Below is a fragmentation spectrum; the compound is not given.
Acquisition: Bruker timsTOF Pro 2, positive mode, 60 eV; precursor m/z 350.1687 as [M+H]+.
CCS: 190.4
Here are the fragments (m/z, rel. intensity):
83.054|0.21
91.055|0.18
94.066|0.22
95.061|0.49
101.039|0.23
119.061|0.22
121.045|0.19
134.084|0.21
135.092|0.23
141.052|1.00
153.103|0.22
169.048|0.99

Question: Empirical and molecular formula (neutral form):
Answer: C18H21F2N3O2
Question: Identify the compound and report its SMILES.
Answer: c1(C(C)(F)F)ccc(C(=O)NCC2CCOC2c2cnn(C)c2)cc1
